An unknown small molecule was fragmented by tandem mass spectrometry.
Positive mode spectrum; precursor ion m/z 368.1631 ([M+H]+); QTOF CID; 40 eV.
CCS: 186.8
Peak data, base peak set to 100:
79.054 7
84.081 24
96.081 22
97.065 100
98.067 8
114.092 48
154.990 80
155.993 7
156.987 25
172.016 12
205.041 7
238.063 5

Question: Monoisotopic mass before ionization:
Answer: 367.1550
Question: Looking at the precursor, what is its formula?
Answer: C19H27ClNO4+
Question: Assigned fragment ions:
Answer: 154.990 C7H4ClO2+, 114.092 C6H12NO+, 97.065 C6H9O+, 96.081 C6H10N+, 84.081 C5H10N+
Question: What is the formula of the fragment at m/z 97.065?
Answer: C6H9O+
Question: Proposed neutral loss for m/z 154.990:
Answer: C12H23NO2
Question: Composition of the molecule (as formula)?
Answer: C19H26ClNO4
Question: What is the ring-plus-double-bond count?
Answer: 7
Question: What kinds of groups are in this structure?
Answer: amide; methoxy; benzene ring; aryl chloride
Question: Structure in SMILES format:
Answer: COC1(CNC(=O)c2cc(Cl)ccc2OC2CCCC2)CCOCC1
Question: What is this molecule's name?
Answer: 5-chloro-2-(cyclopentyloxy)-N-[(4-methoxyoxan-4-yl)methyl]benzamide
